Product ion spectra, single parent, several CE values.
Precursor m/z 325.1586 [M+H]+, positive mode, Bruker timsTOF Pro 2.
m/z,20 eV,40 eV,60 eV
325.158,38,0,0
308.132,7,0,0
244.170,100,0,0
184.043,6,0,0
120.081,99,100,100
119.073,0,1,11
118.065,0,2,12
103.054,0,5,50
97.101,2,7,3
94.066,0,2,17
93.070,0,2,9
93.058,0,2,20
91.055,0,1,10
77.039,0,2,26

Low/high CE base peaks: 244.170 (C16H22NO+) / 120.081 (C8H10N+).
Empirical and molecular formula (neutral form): C16H24N2O3S
Structure, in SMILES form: CCc1ccc(NC(=O)CC2CCCCC2)cc1S(N)(=O)=O
